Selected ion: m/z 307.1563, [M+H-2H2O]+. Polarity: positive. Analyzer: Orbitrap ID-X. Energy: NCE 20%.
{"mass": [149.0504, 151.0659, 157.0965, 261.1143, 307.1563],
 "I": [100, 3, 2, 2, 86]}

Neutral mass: 342.1692
Molecular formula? C18H22N4O3
Classification: Anilides
Structure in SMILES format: Cc1cc(=O)n(CC(=O)N(C)c2ccccc2)c(N2CCOCC2)n1
Which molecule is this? N-METHYL-2-[4-METHYL-2-(MORPHOLIN-4-YL)-6-OXO-1,6-DIHYDROPYRIMIDIN-1-YL]-N-PHENYLACETAMIDE
